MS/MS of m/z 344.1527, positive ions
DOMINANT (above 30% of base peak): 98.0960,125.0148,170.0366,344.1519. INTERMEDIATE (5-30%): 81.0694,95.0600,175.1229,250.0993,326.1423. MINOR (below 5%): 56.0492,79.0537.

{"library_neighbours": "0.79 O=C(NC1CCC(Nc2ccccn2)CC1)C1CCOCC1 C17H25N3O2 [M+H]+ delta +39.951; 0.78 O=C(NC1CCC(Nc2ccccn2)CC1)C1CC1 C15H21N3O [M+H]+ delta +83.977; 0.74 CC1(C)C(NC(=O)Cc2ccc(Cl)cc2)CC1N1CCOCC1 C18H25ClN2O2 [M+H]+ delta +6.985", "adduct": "[M+NH4]+", "formula": "C17H18N4OS", "precursor_ion": "C17H22N5OS+", "fragments": "175.1229 C11H15N2+, 98.0960 C6H12N+, 81.0694 C6H9+, 79.0537 C6H7+, 56.0492 C3H6N+", "smiles": "N#Cc1cccnc1N1CCC(CNC(=O)c2cccs2)CC1", "instrument": "Orbitrap ID-X", "collision_energy": "merged NCE 20/45/60"}
